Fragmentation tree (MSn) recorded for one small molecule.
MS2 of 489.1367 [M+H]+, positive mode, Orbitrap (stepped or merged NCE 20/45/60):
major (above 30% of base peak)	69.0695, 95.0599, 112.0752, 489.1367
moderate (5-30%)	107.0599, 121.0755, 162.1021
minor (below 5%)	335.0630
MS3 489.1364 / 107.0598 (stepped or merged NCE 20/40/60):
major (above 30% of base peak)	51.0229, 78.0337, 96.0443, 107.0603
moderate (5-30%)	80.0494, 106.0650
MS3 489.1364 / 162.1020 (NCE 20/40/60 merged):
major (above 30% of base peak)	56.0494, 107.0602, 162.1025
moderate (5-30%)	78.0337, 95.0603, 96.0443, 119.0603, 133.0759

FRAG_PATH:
C21H25N6O4S2+, minus C15H18N4O4S2 gives C6H7N2+
C21H25N6O4S2+, minus C12H13N3O4S2 gives C9H12N3+
- State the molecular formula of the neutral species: C21H24N6O4S2
- Enter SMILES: n1nc(-c2csc(S(=O)(=O)N3CCN(c4ccccn4)CC3)c2)oc1C(=O)N1CCCCC1
- Name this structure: 1-({4-[5-(PIPERIDINE-1-CARBONYL)-1,3,4-OXADIAZOL-2-YL]THIOPHEN-2-YL}SULFONYL)-4-(PYRIDIN-2-YL)PIPERAZINE
